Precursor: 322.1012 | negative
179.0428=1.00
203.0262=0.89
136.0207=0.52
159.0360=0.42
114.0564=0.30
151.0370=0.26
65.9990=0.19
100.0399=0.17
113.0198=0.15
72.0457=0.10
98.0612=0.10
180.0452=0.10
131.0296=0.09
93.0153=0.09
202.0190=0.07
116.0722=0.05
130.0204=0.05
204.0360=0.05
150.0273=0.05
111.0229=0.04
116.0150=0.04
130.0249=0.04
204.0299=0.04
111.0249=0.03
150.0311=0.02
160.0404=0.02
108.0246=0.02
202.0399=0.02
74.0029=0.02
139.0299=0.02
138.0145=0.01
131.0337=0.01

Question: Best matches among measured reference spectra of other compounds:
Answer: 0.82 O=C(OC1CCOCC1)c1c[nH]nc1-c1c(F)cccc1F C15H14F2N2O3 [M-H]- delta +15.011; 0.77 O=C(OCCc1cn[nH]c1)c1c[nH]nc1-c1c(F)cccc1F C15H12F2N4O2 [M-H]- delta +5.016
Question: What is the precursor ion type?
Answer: [M-H]-
Question: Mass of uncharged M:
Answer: 323.1081
Question: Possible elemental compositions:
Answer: C15H15F2N3O3 (+1.0 ppm), C10H18F5N3OS (-1.9 ppm), C13H20F2NO4P (-4.1 ppm), C8H20F2N3O6P (+8.4 ppm); 55 CHNOPSFCl formulas within 10 ppm
Question: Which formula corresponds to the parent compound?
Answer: C15H15F2N3O3
Question: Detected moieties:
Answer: ester; amide; benzene ring; pyrazole; aryl fluoride
Question: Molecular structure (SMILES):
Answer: CC(=O)NCC(C)OC(=O)c1c[nH]nc1-c1c(F)cccc1F
Question: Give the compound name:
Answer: 1-acetamidopropan-2-yl 3-(2,6-difluorophenyl)-1H-pyrazole-4-carboxylate
Question: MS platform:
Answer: Bruker timsTOF Pro 2
Question: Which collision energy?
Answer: 60 eV
Question: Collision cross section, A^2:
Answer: 170.7
